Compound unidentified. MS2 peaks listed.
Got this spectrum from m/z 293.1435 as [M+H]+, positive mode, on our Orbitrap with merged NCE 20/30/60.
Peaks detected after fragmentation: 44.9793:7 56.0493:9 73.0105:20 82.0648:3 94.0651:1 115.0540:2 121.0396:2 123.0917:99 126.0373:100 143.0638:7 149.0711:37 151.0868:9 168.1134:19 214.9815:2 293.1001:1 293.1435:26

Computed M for [M+H]+: 293.1435 - 1.0073 = 292.1362
Filtering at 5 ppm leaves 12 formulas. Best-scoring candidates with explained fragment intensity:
C14H20N4OS +1.5 ppm, 99%
C11H21FN4O2S -2.4 ppm, 86%
C12H25N2O2PS -4.1 ppm, 80%
C13H25ClN2OS -4.8 ppm, 77%
Preferred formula C14H20N4OS -- +1.5 ppm, RDBE 7, strongest fragment support.
Fragment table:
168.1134 C8H14N3O+, loss of C6H7NS
151.0868 C8H11N2O+, loss of C6H10N2S
149.0711 C8H9N2O+, loss of C6H12N2S
143.0638 C6H11N2S+, loss of C8H10N2O
126.0373 C6H8NS+, loss of C8H13N3O
123.0917 C7H11N2+, loss of C7H10N2OS
56.0493 C3H6N+, loss of C11H15N3OS
Output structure Cc1csc(C(C)NC(=O)Cc2c(C)nn(C)c2C)n1, formula C14H20N4OS.
